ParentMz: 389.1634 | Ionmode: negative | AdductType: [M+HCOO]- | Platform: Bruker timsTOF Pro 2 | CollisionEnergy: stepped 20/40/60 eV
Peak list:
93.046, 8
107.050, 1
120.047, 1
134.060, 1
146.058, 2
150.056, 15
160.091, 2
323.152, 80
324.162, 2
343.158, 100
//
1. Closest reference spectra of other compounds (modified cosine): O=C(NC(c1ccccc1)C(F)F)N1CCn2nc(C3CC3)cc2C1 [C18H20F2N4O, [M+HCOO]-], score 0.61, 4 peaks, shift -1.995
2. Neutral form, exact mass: 344.1649
3. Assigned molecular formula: C18H21FN4O2
4. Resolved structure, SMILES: O=C(NCC1CC(F)CN1Cc1cncnc1)c1cccc(CO)c1
5. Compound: N-{[(2S,4S)-4-fluoro-1-[(pyrimidin-5-yl)methyl]pyrrolidin-2-yl]methyl}-3-(hydroxymethyl)benzamide
